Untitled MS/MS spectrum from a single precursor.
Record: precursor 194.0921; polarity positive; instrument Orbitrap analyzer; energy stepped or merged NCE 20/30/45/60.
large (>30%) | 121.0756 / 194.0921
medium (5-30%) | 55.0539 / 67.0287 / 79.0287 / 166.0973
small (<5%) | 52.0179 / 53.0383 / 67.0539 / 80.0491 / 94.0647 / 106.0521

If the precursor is [M+H]+, then M = 194.0921 - 1.0073 = 193.0848 Da.
C9H11N3O2 (-1.6 ppm, RDBE 6) is the single formula within the 5 ppm limit.
Proposed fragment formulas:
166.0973 C8H12N3O+, loss of carbon monoxide (CO)
79.0287 C4H3N2+, loss of C5H9NO2
55.0539 C4H7+, loss of C5H5N3O2
Substructure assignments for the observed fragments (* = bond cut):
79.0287 *c1cc(*)ncn1
55.0539 *CCCC*
Annotated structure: 6-(pyrrolidin-1-yl)pyrimidine-4-carboxylic acid (C9H11N3O2), c1nc(C(=O)O)cc(N2CCCC2)n1
